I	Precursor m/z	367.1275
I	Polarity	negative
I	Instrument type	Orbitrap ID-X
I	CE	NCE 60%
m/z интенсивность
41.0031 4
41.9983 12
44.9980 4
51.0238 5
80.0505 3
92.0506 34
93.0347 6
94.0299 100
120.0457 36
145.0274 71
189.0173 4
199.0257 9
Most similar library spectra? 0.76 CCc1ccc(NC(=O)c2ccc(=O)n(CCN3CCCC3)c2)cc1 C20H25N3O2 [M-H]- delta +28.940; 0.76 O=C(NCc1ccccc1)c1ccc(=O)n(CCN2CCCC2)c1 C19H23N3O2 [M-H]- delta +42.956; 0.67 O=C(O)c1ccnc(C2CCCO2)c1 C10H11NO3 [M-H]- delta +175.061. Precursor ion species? [M-H]-. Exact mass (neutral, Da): 368.1348. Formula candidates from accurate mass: C18H19F3N2O3 (0.0 ppm), C9H21F4N6O3P (-0.3 ppm), C16H30ClO3PS (+1.6 ppm), C11H19F3N8OS (-1.9 ppm), C11H25ClF3N4O2P (-2.2 ppm); 53 CHNOPSFCl formulas within 5 ppm. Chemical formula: C18H19F3N2O3. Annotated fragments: 145.0274 C7H4F3-, 120.0457 C7H6NO-, 94.0299 C5H4NO-, 92.0506 C6H6N-, 41.9983 CNO-. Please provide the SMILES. O(C)CCn1cc(C(=O)NC(C)c2cccc(C(F)(F)F)c2)ccc1=O.
